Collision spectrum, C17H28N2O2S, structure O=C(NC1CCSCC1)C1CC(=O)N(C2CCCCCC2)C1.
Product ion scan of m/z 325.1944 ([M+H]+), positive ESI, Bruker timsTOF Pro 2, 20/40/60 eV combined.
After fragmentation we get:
67.055;4 = C5H7+
84.045;11 = C4H6NO+
97.101;5 = C7H13+
100.040;6 = C4H6NO2+
101.042;31 = C5H9S+
112.039;8 = C5H6NO2+
118.069;7 = C5H12NS+
126.128;15 = C8H16N+
129.066;11 = C5H9N2O2+
200.075;9 = C9H14NO2S+
229.101;100 = C10H17N2O2S+
231.098;5
325.195;35 = C17H29N2O2S+
CCS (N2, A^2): 189.7
